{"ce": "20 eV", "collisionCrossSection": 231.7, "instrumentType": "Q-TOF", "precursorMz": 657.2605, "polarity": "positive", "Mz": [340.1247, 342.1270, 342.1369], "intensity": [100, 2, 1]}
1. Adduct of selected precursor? [2M+Na]+
2. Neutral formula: C14H18F3N3O2
